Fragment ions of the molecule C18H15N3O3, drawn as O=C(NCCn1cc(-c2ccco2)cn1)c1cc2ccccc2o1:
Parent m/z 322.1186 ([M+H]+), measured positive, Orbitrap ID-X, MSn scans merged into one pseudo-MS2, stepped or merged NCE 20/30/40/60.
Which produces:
MAJOR (>30%): 89.038 [C7H5+], 145.028 [C9H5O2+], 188.070 [C11H10NO2+]
MODERATE (5-30%): 63.023, 322.119 [C18H16N3O3+]
